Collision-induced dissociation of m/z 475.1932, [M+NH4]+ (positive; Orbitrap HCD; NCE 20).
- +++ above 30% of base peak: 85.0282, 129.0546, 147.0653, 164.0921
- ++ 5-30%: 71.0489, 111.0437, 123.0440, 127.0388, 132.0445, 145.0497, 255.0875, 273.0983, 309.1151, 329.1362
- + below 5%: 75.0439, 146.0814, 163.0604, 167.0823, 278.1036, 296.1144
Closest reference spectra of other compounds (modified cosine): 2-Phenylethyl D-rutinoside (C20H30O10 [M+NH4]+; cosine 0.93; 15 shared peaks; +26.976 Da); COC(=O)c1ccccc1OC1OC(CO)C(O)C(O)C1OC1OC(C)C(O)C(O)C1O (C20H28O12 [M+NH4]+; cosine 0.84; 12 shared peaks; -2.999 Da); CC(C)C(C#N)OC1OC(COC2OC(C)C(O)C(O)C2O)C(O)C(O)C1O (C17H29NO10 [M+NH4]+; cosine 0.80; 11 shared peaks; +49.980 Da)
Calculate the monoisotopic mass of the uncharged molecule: 457.1584
What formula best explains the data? C20H27NO11
What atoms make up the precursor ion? C20H31N2O11+
From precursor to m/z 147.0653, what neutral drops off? C14H20N2O7
Predicted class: Organooxygen compounds / Carbohydrates and carbohydrate conjugates
SMILES: CC1OC(OC2C(OC(C#N)c3ccc(O)cc3)OC(CO)C(O)C2O)C(O)C(O)C1O
